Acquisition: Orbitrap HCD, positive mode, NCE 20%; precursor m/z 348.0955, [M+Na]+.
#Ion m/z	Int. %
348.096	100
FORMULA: C17H15N3O4
